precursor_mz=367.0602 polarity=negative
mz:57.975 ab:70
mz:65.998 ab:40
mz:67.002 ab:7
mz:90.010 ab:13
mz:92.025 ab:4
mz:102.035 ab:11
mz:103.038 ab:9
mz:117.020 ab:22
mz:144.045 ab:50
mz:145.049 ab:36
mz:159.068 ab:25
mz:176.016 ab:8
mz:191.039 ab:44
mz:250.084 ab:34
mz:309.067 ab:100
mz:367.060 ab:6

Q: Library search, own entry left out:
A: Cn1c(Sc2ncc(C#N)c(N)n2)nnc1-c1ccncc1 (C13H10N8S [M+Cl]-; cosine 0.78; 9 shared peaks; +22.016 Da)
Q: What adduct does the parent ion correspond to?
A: [M+Cl]-
Q: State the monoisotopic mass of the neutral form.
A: 332.0896
Q: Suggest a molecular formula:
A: C13H12F4N4O2
Q: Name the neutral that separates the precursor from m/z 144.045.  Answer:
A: C4H6ClF4N3O
Q: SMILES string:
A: Cn1c(C(F)(F)F)nn(CC(=O)NCc2ccc(F)cc2)c1=O
Q: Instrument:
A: Orbitrap ID-X, MSn scans merged into one pseudo-MS2
Q: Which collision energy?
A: NCE 15/20/40/60 merged
